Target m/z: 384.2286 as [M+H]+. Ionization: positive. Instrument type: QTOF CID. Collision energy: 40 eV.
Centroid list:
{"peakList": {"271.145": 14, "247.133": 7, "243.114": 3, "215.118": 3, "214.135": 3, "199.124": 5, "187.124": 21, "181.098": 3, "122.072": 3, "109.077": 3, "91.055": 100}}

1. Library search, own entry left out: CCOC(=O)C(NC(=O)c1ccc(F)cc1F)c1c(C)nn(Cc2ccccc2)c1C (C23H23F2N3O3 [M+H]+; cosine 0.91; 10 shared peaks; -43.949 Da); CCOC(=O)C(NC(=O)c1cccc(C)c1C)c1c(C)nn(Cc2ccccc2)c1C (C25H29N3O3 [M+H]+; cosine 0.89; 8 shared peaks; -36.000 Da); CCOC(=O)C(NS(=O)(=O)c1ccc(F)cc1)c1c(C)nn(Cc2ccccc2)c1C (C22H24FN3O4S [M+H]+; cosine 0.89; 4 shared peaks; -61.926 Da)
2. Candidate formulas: C22H29N3O3 (+1.1 ppm), C20H31F2N3S (+1.7 ppm), C27H29NO (-9.4 ppm); 47 CHNOPSFCl formulas within 10 ppm
3. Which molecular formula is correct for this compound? C22H29N3O3
4. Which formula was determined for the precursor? C22H30N3O3+
5. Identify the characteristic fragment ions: 91.055 = benzyl/tropylium
6. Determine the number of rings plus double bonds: 10
7. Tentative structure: CCOC(=O)C(NC(=O)C1CCCC1)c1c(C)nn(Cc2ccccc2)c1C
